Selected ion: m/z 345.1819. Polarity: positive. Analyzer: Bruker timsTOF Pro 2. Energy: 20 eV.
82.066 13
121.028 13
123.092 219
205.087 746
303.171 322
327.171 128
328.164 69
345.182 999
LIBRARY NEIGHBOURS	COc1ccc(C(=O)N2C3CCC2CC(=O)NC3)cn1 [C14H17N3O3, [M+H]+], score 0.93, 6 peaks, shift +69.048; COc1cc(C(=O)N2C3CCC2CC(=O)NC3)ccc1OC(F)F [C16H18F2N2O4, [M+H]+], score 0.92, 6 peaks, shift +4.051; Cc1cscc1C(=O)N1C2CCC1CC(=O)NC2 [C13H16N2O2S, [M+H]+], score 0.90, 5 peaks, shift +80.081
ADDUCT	[M+H]+
FORMULA	C19H24N2O4
FRAGMENTS	327.171 C19H23N2O3+; 303.171 C17H23N2O3+; 205.087 C12H13O3+; 123.092 C7H11N2+
NEUTRAL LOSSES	H2O (water) to 327.171
SMILES	O=C1CC2CCC(CN1)N2C(=O)c1cccc(OCC2CCCO2)c1
